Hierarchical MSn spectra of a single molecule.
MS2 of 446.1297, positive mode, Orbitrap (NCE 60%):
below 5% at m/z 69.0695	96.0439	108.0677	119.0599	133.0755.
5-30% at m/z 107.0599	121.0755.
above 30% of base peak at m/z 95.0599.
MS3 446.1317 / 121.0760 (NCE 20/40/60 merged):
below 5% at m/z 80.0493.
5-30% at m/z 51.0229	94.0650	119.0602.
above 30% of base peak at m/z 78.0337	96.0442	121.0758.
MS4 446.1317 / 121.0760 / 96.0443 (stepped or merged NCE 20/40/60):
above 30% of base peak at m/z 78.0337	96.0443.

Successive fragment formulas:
C20H24N5O3S2+, minus C13H15N3O3S2 gives C7H9N2+
{"adduct": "[M+H]+", "formula": "C20H23N5O3S2", "smiles": "O=S(=O)(c1cc(-c2noc(C3CCCC3)n2)cs1)N1CCN(c2ccccn2)CC1", "name": "1-{[4-(5-CYCLOPENTYL-1,2,4-OXADIAZOL-3-YL)THIOPHEN-2-YL]SULFONYL}-4-(PYRIDIN-2-YL)PIPERAZINE"}
